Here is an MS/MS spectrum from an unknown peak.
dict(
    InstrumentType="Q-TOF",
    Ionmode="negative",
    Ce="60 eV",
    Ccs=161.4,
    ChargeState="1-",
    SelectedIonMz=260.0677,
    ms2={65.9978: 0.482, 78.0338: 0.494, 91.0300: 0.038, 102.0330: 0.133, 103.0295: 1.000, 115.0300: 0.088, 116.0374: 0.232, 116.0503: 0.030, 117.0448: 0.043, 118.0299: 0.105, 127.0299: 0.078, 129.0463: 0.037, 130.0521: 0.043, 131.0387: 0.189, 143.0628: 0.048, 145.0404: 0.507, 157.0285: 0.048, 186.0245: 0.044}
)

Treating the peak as [M-H]- leaves a neutral of 260.0677 + 1.0073 = 261.0750 Da.
The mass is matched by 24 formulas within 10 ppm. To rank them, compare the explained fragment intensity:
C12H11N3O4 +0.1 ppm, 99%
C10H16NO5P -6.3 ppm, 98%
C10H8FN7O -9.4 ppm, 95%
Tie-break: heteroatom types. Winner C12H11N3O4 (+0.1 ppm, RDBE 9); runner-up C10H16NO5P needs more element kinds.
Given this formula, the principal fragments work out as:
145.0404 C8H5N2O-, loss of C4H5NO3
127.0299 C8H3N2-, loss of C4H7NO4
116.0374 C4H6NO3-, loss of C8H4N2O
115.0300 C7H3N2-, loss of C5H7NO4
103.0295 C6H3N2-, loss of C6H7NO4
78.0338 C5H4N-, loss of C7H6N2O4
65.9978 C3NO-, loss of C9H10N2O3
Result: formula C12H11N3O4, SMILES c1cc(-c2cc(C(=O)N(C)CC(=O)O)no2)ccn1
